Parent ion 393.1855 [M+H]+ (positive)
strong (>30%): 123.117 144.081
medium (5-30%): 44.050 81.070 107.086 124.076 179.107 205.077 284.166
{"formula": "C20H28N2O4S", "fragments": "284.166 C18H22NO2+; 179.107 C11H15O2+; 124.076 C7H10NO+; 123.117 C9H15+; 107.086 C8H11+; 81.070 C6H9+; 44.050 C2H6N+", "smiles": "Cc1ccc(S(=O)(=O)N(C)C)cc1NC(=O)C12CCC(C)(C(=O)C1)C2(C)C", "instrument": "Orbitrap ID-X", "collision_energy": "NCE 60%"}
